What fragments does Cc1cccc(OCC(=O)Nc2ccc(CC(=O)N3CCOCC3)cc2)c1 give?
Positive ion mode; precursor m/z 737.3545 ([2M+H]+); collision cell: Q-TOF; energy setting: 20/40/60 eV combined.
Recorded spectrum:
strong (>30%): 369.182 [C21H25N2O4+]
medium (5-30%): 254.118 [C16H16NO2+]
weak (<5%): 233.129 [C13H17N2O2+] 88.076 [C4H10NO+]
CCS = 275.7
